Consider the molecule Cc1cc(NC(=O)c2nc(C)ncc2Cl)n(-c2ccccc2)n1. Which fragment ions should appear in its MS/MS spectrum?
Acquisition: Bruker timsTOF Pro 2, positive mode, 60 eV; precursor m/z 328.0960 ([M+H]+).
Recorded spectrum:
77.0390:46[C6H5+] 89.0391:13 92.0499:23 104.0499:38 116.0500:35 117.0578:62 129.0221:35[C5H6ClN2+] 130.0637:30 131.0610:100 132.0450:36 133.0763:27 145.0766:18[C9H9N2+] 155.0606:17[C10H7N2+] 156.0687:17[C10H8N2+] 159.0559:35 160.0527:28 200.0823:51[C11H10N3O+]
CCS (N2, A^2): 174.4
